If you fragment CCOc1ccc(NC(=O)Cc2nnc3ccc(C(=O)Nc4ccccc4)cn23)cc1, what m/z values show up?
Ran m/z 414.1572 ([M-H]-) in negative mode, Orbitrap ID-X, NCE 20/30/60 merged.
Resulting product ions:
Abundant: [295.1184 [C16H15N4O2-] 132.0557 [C7H6N3-] 414.1551 [C23H20N5O3-]]
Less abundant: [91.0293 134.0236 [C7H4NO2-] 50.0030 131.0478 [C7H5N3-] 103.0293 [C6H3N2-] 78.0341 [C5H4N-]]
Low abundance: [92.0371 90.0341 [C6H4N-]]
